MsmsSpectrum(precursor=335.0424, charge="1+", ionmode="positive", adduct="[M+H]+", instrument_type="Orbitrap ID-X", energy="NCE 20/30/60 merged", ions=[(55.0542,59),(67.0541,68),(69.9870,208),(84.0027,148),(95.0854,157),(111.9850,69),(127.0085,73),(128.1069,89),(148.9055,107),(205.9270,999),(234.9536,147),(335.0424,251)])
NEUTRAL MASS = 334.0351
FORMULA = C12H19BrN2O2S
FRAGMENTS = 234.9536 C6H8BrN2OS+, 205.9270 C5H5BrNOS+, 128.1069 C7H14NO+, 127.0085 C5H5NOS+, 95.0854 C7H11+
SMILES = COc1nsc(CNCC(CO)CC2CC2)c1Br
